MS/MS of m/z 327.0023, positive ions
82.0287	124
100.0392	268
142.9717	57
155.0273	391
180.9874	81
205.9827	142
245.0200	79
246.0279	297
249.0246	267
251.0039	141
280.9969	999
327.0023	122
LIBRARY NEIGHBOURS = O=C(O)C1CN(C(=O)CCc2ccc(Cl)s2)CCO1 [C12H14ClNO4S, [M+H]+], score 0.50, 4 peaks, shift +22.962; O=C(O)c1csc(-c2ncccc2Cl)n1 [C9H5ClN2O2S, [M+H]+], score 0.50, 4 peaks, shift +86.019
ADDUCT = [M+H]+
CANDIDATE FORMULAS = C13H11ClN2O2S2 (-0.1 ppm), C9H8ClFN2O8 (-0.9 ppm), C9HF3N8OS (+1.3 ppm), C11H13ClFO4PS (+1.7 ppm), C10H3F5N2O5 (-3.6 ppm); 54 CHNOPSFCl formulas within 5 ppm
FORMULA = C13H11ClN2O2S2
FRAGMENTS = 280.9969 C12H10ClN2S2+; 251.0039 C11H8ClN2OS+; 246.0279 C12H10N2S2+; 245.0200 C12H9N2S2+; 205.9827 C10H5ClNS+; 155.0273 C6H7N2OS+; 142.9717 C6H4ClS+
NEUTRAL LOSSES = CH2O2 (formic acid (or H2O + CO)) to 280.9969
GROUPS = carboxylic acid; thioether; benzene ring; pyrimidine; aryl chloride
SMILES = CSc1ncc(CC(=O)O)c(Sc2ccc(Cl)cc2)n1
INSTRUMENT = Orbitrap ID-X
COLLISION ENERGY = NCE 45
